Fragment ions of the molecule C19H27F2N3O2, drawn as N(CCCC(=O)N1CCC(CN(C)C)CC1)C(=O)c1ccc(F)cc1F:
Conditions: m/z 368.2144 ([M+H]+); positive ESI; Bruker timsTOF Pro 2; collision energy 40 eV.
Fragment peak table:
M/Z = 96.0811 98.0967 113.0199 126.1282 141.0150 166.1234 210.1973 211.1815
Int. = 5 43 3 13 100 9 3 26
ann = [C6H10N+] [C6H12N+] [C6H3F2+] [C8H16N+] [C7H3F2O+] - [C12H24N3+] [C12H23N2O+]
